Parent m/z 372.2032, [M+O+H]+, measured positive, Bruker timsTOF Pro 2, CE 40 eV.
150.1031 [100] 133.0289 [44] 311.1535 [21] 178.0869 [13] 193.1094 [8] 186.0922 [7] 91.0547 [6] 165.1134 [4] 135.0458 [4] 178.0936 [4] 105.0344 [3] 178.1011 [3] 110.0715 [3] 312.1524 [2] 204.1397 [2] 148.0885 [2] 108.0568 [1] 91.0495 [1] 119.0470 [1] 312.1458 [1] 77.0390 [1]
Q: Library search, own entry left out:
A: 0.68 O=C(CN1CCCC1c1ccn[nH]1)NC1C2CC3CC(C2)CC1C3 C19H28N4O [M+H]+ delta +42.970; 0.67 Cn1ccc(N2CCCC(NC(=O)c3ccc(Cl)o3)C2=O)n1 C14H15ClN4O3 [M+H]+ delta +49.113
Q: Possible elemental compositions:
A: C19H25N5O2 (+0.5 ppm), C19H33NOS2 (+1.8 ppm), C16H29ClF3N3 (+2.2 ppm), C18H30ClN3O2 (-4.6 ppm), C15H31ClFN3O3 (-7.9 ppm); 32 CHNOPSFCl formulas within 10 ppm
Q: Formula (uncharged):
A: C19H25N5O2
Q: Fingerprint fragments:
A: 105.0344 = benzoyl, 91.0547 = benzyl/tropylium
Q: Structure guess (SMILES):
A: CN(C)Cc1ccccc1C(=O)NC1CCCN(c2ccn(C)n2)C1=O
